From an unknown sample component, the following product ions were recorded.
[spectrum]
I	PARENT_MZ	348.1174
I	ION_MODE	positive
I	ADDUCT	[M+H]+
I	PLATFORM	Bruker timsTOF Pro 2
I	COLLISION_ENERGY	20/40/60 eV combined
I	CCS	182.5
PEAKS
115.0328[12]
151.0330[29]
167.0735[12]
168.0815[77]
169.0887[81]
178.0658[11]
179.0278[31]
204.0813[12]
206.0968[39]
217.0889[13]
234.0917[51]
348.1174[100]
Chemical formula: C20H17N3OS
Which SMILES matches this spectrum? Cc1csc2nc(CNc3ccccc3-c3ccccc3)cc(=O)n12
